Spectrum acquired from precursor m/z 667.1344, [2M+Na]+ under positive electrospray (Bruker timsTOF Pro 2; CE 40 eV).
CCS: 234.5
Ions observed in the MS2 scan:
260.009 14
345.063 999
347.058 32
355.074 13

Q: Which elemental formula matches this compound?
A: C15H15ClN2O4
Q: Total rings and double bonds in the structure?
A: 9
